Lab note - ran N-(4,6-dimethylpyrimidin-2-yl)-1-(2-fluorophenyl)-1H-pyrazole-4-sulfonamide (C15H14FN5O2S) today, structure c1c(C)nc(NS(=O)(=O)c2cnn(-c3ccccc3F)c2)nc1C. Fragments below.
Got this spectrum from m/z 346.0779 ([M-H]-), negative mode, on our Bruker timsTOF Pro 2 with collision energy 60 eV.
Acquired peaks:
106.0413 32 <C5H4N3->; 110.0407 55; 141.0455 100 <C9H5N2->; 159.0344 16; 159.0394 6
161.0516 8; 161.0545 6; 167.0611 3
